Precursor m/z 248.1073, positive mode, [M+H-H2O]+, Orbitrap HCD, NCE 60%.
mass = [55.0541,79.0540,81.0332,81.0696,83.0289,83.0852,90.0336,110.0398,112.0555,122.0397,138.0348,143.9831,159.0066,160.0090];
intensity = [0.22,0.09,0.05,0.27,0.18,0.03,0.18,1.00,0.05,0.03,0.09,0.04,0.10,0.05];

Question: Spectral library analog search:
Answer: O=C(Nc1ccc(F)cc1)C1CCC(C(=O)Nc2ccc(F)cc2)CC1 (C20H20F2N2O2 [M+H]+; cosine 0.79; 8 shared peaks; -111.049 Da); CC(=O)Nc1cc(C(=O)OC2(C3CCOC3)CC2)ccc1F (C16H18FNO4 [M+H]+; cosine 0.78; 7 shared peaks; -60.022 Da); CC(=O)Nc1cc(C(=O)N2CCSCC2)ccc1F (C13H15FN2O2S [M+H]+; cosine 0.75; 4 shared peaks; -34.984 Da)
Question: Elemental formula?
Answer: C14H16FNO3
Question: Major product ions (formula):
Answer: 110.0398 C6H5FN+, 81.0696 C6H9+, 55.0541 C4H7+
Question: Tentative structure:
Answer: O=C(O)C1CCCCC1C(=O)Nc1ccccc1F
